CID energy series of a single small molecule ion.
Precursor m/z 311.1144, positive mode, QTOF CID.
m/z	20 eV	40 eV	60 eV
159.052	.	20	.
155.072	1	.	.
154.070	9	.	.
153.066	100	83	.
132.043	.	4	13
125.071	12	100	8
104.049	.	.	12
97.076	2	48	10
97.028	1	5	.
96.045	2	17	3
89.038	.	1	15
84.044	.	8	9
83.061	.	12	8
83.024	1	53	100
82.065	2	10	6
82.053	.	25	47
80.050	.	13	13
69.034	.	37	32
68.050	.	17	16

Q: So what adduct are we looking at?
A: [M+H]+
Q: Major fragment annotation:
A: 125.071 C6H9N2O+, 97.076 C5H9N2+, 96.045 C5H6NO+, 89.038 C7H5+, 83.061 C4H7N2+, 83.024 C3H3N2O+, 82.053 C4H6N2+
Q: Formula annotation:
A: C16H14N4O3
Q: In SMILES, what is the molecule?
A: Cc1noc(CCCc2nc(-c3cc4ccccc4o3)no2)n1
